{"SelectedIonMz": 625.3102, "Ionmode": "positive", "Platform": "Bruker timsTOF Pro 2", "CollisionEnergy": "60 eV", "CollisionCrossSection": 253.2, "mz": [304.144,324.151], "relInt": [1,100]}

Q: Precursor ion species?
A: [2M+Na]+
Q: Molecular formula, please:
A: C14H21F2N3O2
